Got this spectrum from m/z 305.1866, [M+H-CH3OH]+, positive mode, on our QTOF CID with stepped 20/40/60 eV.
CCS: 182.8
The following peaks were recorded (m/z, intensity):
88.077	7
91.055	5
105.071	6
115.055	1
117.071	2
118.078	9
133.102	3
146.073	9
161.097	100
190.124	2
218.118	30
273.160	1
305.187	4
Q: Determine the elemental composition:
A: C18H28N2O4
Q: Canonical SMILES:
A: N(C(=O)CNC(=O)c1ccc(C(C)(C)C)cc1)C(C)C(OC)OC
